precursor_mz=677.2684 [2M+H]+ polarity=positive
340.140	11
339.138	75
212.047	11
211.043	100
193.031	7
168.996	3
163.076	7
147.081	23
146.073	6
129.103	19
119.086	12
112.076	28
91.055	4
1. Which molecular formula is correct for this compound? C16H22N2O4S
2. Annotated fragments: 211.043 C10H11O3S+; 147.081 C10H11O+; 112.076 C6H10NO+
3. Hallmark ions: 91.055 = benzyl/tropylium
4. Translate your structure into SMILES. CN1CC(NS(=O)(=O)c2cccc3c2OC(C)(C)C3)CCC1=O
5. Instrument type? Bruker timsTOF Pro 2
6. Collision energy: 60 eV
7. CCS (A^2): 236.9
